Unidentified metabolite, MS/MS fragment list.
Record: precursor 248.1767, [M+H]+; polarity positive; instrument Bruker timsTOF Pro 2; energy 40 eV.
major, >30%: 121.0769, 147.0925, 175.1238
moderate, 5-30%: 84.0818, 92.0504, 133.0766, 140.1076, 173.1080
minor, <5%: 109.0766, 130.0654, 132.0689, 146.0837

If [M+H]+ is correct, the neutral compound is 248.1767 - 1.0073 = 247.1694 Da.
Within 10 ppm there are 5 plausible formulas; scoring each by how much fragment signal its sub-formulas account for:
C11H22FN3O2 -0.7 ppm, 2%
C12H26NO2P -2.8 ppm, 2%
C14H21N3O +3.9 ppm, 95%
Fragment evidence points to C14H21N3O; deviation +3.9 ppm, 6 rings plus double bonds.
Working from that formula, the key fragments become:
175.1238 C11H15N2+, loss of C3H7NO
173.1080 C11H13N2+, loss of C3H9NO
147.0925 C9H11N2+, loss of C5H11NO
146.0837 C9H10N2+, loss of C5H12NO
140.1076 C8H14NO+, loss of C6H8N2
133.0766 C8H9N2+, loss of C6H13NO
121.0769 C7H9N2+, loss of C7H13NO
92.0504 C6H6N+, loss of C8H16N2O
84.0818 C5H10N+, loss of C9H12N2O; tetrahydropyridinium (piperidine type)
For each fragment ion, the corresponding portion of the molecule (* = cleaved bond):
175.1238 *C1CCCN(c2cccc(C)n2)C1
173.1080 *C1CCCN(c2cccc(C)n2)C1
140.1076 *CCCC(C*)NC(=O)CC
92.0504 *c1cccc(C)n1
Conclusion: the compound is C(=O)(CC)NC1CCCN(c2cccc(C)n2)C1, formula C14H21N3O.
